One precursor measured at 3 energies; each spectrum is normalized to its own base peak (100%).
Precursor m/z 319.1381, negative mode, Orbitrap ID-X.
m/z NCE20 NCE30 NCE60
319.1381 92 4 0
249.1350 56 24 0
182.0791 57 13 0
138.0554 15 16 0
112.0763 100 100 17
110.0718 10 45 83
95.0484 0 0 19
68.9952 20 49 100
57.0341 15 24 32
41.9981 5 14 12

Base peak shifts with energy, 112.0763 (C6H10NO-) first, then 68.9952 (CF3-) at the top of the ramp.
Which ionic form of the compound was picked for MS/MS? [M-H]-. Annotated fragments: 249.1350 C12H17N4O2-; 138.0554 C7H8NO2-; 112.0763 C6H10NO-; 110.0718 C5H8N3-; 95.0484 C4H5N3-; 68.9952 CF3-; 57.0341 C3H5O-; 41.9981 CNO-. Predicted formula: C13H19F3N4O2. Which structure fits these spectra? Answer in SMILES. Cc1cc(NC(=O)N2CCCC(O)(C(F)(F)F)CC2)n(C)n1.
